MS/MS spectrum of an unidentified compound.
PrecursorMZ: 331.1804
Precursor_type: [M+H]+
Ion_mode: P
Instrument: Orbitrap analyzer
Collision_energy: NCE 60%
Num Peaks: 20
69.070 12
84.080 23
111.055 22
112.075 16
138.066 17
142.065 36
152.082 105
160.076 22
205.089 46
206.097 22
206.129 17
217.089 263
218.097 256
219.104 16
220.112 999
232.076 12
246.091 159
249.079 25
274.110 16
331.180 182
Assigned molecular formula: C22H22N2O. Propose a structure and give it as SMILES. Cc1c(-c2ccccc2)nc2ccccc2c1C(=O)N1CCCCC1. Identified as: (3-methyl-2-phenylquinolin-4-yl)(piperidin-1-yl)methanone.
